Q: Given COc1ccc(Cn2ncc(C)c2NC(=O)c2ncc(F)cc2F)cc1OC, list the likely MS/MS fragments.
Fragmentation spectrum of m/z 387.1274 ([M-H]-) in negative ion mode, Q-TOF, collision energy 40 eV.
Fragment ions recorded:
74.003,632 | 94.009,111 | 114.015,1000 | 133.017,23 | 191.082,31 | 215.037,111 | 216.044,90 | 217.052,21 | 241.050,33 | 242.057,20 | 256.071,122 | 337.074,144
